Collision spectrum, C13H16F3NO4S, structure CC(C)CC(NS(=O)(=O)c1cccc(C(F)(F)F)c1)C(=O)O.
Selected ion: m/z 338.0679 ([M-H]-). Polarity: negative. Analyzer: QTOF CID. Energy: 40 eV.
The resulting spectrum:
(145.027, 100),(224.000, 51),(208.989, 32),(160.038, 29),(161.022, 4)
Ion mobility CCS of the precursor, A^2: 169.4
